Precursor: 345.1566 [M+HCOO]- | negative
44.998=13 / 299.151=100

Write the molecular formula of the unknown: C16H20N4O2
Which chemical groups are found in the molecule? amide; pyridine; pyrazole
Write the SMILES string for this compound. CCOc1ncccc1CNC(=O)c1n[nH]c2c1CCCC2
Identified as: N-[(2-ETHOXYPYRIDIN-3-YL)METHYL]-4,5,6,7-TETRAHYDRO-1H-INDAZOLE-3-CARBOXAMIDE
Instrument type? Orbitrap ID-X
Which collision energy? NCE 15
